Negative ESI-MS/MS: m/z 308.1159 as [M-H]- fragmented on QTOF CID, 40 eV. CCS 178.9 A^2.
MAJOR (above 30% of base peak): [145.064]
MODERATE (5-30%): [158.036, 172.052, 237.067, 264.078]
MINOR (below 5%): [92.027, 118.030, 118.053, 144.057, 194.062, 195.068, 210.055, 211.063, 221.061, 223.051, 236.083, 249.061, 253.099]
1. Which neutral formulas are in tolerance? C16H15N5O2 (+1.9 ppm), C15H20ClN3O2 (-4.0 ppm), C13H25ClNO3P (-9.3 ppm), C14H14F3N5 (+9.9 ppm); 33 CHNOPSFCl formulas within 10 ppm
2. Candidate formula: C16H15N5O2
3. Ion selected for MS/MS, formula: C16H14N5O2-
4. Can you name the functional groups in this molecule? amide, methoxy, benzene ring
5. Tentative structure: c1cc(NC(=O)c2ccc(OC)cc2)cc(C)c1-n1cnnn1
